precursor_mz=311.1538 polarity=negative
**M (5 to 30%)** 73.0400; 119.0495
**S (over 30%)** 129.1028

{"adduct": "[M-H]-", "formula": "C14H24N4O2S", "smiles": "CCC(NC(=O)NCC(=O)NCC(C)C)c1nc(C)cs1", "instrument": "Bruker timsTOF Pro 2", "collision_energy": "60 eV", "ccs": "177.7"}
